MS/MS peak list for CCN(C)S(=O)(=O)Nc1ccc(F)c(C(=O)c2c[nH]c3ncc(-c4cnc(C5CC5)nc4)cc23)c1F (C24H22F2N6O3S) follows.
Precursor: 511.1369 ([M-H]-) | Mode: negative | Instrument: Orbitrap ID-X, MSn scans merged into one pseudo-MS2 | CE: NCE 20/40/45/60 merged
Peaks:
'86.004': 22 [C6N-]
'106.010': 12 [C6HFN-]
'107.017': 8
'126.016': 52 [C6H2F2N-]
'127.024': 12
'320.093': 8
'340.099': 9
'368.094': 10
'369.102': 8
'388.100': 30
'389.108': 52
'511.135': 100 [C24H21F2N6O3S-]
